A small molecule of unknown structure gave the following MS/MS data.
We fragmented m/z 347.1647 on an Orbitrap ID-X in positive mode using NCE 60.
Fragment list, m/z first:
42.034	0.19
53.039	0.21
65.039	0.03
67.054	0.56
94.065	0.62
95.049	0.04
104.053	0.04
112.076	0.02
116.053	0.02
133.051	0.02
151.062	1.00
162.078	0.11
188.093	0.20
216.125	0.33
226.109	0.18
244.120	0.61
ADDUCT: [M+H]+
FORMULA: C16H22N6OS
SMILES: C1CC(C(=O)N2CCSCC2)CN(c2ncnc3c2cnn3C)C1
NAME: 4-(1-{1-methyl-1H-pyrazolo[3,4-d]pyrimidin-4-yl}piperidine-3-carbonyl)thiomorpholine
